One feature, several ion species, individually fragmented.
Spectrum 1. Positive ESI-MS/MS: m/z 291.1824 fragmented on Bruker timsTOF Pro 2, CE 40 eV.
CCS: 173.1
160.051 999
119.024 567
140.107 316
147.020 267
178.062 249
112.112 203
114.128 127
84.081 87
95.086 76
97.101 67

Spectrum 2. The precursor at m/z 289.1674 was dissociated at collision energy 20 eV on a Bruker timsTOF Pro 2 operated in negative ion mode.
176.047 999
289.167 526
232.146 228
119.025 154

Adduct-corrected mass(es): 290.1751 from 291.1824 as [M+H]+; 290.1747 from 289.1674 as [M-H]-.
Q: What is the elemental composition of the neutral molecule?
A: C15H22N4O2
Q: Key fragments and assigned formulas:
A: from the [M-H]- precursor, 232.146 C13H18N3O-, 176.047 C8H6N3O2-, 119.025 C6H3N2O-
Q: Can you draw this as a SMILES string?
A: N1(C(=O)Nc2cccc(C(=O)NC)n2)CCCCCCC1
Q: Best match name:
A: N-[6-(methylcarbamoyl)pyridin-2-yl]azocane-1-carboxamide
